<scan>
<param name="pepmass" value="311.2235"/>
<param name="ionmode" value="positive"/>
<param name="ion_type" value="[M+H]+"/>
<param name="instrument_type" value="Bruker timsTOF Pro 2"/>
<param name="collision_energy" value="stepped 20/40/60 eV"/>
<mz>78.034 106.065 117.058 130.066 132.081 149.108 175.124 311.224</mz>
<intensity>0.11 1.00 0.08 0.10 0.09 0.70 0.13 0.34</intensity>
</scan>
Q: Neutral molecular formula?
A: C19H26N4
Q: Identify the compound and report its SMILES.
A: CC(c1ccccn1)N(C)CC1CCN(C)C1c1cccnc1
